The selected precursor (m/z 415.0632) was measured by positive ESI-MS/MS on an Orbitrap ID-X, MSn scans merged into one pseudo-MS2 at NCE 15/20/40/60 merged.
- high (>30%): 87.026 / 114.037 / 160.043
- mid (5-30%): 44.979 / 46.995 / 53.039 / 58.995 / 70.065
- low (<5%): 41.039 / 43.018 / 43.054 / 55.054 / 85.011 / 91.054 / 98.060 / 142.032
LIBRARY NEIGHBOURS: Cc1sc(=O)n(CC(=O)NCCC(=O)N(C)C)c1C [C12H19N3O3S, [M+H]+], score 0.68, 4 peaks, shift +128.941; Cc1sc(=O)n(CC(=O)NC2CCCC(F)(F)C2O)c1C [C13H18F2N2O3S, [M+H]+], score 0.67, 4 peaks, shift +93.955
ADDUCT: [M+H]+
FORMULA: C16H18N2O7S2
RDBE: 9
CLASS: Carboxylic acids and derivatives / Amino acids, peptides, and analogues
SMILES: CC1(C)SC2C(NC(=O)C(c3ccccc3)S(=O)(=O)O)C(=O)N2C1C(=O)O
NAME: Sulbenicillin
